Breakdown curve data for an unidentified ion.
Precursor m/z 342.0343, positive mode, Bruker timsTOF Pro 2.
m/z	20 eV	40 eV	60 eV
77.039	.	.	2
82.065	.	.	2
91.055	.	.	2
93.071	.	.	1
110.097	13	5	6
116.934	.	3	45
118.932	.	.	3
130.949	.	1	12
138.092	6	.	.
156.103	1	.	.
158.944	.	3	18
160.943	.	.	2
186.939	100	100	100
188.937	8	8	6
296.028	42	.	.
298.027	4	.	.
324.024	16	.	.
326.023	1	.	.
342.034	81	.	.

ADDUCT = [M+H]+
FRAGMENTS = 324.024 C14H15BrNO3+, 296.028 C13H15BrNO2+, 186.939 C6H4BrO2+, 158.944 C5H4BrO+, 130.949 C4H4Br+, 116.934 C3H2Br+, 110.097 C7H12N+
FORMULA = C14H16BrNO4
SMILES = Cc1oc(Br)cc1C(=O)N1CCC2(C(=O)O)CCCC12
